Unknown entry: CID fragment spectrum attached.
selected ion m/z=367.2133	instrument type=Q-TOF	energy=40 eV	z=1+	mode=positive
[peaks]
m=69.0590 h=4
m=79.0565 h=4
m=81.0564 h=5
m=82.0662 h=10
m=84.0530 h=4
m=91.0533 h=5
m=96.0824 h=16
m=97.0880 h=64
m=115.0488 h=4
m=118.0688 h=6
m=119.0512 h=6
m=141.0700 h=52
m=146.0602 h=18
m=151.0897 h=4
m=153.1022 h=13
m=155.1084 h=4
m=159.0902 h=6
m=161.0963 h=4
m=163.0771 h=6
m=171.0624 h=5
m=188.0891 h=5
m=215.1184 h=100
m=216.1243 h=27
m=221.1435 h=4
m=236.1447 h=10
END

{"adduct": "[M+H]+", "formula": "C21H26N4O2", "smiles": "c1(OCCN2CCC(Oc3ccnc(CN(C)C)c3)C2)ccccc1C#N"}
